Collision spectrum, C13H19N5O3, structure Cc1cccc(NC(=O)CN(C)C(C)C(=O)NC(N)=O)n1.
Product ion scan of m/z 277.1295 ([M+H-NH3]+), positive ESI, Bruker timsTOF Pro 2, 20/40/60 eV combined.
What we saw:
  mass:277.129; y:0.02
  mass:206.129; y:0.27
  mass:188.119; y:0.08
  mass:179.106; y:0.07
  mass:149.072; y:1.00
  mass:141.067; y:0.10
  mass:135.093; y:0.12
  mass:135.056; y:0.04
  mass:121.077; y:0.31
  mass:113.072; y:0.47
  mass:109.077; y:0.24
  mass:98.061; y:0.07
  mass:92.050; y:0.24
  mass:70.065; y:0.09
CCS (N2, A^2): 161.8
